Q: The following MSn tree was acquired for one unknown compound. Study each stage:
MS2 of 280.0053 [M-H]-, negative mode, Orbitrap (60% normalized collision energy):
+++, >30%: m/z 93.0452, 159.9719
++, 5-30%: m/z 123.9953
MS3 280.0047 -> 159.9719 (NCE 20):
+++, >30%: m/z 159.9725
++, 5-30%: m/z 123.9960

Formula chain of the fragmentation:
C12H8Cl2N3O- -(C6H4N2O)-> C6H4Cl2N-
Q: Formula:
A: C12H9Cl2N3O
Q: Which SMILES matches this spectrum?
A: O=C(Nc1cccnc1)Nc1cc(Cl)ccc1Cl
